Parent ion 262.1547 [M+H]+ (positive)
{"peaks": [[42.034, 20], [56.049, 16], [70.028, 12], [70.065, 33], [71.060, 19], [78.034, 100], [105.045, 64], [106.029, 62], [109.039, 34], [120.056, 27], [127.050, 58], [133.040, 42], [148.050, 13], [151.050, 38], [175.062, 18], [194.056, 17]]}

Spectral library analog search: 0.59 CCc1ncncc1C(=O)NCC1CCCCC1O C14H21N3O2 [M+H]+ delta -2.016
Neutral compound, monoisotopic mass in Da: 261.1477
What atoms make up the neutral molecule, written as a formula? C14H19N3O2
Instrument: Orbitrap ID-X
Energy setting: NCE 60
